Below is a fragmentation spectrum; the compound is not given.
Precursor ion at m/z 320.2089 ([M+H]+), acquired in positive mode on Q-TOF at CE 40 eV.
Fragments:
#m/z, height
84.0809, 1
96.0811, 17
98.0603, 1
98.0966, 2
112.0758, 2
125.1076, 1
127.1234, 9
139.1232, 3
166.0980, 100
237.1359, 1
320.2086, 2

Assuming [M+H]+, subtracting the adduct gives 320.2089 - 1.0073 = 319.2016 Da for the neutral.
Of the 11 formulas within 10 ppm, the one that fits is C16H25N5O2 (+2.5 ppm, RDBE 7).
Fragment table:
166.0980 C8H12N3O+, loss of C8H14N2O
127.1234 C7H15N2+, loss of C9H11N3O2
96.0811 C6H10N+, loss of C10H16N4O2
Fragment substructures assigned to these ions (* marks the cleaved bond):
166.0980 *Cn1nc2n(c1=O)CCCCC2
127.1234 *N1CCN(C2CC2)CC1
Annotation: O=C(Cn1nc2n(c1=O)CCCCC2)N1CCN(C2CC2)CC1, C16H25N5O2
